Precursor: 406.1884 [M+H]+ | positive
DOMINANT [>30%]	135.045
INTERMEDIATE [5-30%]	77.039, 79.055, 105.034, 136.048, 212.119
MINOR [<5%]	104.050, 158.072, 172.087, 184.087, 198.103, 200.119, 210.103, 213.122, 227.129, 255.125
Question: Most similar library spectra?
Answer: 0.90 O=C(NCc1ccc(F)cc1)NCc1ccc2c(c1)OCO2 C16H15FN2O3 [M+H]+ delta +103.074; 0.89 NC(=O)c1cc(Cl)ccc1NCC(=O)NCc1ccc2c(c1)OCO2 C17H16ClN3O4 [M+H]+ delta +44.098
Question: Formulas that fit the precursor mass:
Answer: C22H23N5O3 (+2.6 ppm), C13H26F3N5O6 (-5.9 ppm), C17H21F2N9O (-6.4 ppm); 105 CHNOPSFCl formulas within 10 ppm
Question: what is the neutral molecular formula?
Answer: C22H23N5O3
Question: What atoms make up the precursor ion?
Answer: C22H24N5O3+
Question: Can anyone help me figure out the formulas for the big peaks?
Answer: 212.119 C13H14N3+; 135.045 C8H7O2+; 105.034 C7H5O+; 79.055 C6H7+; 77.039 C6H5+
Question: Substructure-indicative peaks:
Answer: 135.045 = methylenedioxybenzyl or methoxybenzoyl, 77.039 = phenyl
Question: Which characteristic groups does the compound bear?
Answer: urea, benzene ring, piperidine
Question: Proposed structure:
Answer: O=C(NCc1ccc2c(c1)OCO2)N1CCCC(c2n[nH]c(-c3ccccc3)n2)C1
Question: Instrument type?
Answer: Bruker timsTOF Pro 2
Question: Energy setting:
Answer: 60 eV
Question: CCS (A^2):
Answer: 189.3
